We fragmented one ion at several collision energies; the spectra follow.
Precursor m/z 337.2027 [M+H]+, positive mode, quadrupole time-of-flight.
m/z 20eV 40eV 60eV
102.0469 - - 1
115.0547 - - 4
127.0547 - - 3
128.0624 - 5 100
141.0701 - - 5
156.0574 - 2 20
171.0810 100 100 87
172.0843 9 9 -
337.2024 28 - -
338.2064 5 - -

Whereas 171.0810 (C12H11O+) is the most intense fragment under gentle conditions, 128.0624 (C10H8+) prevails under harsh ones.
formula	C20H24N4O
smiles	COc1ccc2cc(CN3CCC(c4nncn4C)CC3)ccc2c1
